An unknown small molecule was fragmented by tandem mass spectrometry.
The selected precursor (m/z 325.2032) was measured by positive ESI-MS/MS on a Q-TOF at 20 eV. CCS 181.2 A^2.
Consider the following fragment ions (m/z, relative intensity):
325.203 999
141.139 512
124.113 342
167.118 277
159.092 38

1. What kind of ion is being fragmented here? [M+H]+
2. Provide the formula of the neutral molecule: C19H24N4O
3. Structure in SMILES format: C=CCN1CCC(NC(=O)NCc2ccc3ncccc3c2)CC1
4. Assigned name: 3-[1-(prop-2-en-1-yl)piperidin-4-yl]-1-[(quinolin-6-yl)methyl]urea
